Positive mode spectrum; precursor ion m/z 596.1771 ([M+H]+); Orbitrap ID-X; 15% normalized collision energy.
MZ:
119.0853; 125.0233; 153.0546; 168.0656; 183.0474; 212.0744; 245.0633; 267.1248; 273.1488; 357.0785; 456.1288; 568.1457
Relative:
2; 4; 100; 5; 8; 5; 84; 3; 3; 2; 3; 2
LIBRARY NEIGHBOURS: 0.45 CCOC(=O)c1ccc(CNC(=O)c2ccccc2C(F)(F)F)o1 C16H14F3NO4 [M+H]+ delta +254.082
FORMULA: C31H33NO7S2
FRAGMENTS: 245.0633 C14H13O2S+; 183.0474 C9H11O2S+; 153.0546 C8H9O3+
SMILES: CCOC(=O)c1ccc(CN(Cc2ccc(-c3cccc(S(C)(=O)=O)c3)cc2)S(=O)(=O)c2c(C)cc(C)cc2C)o1
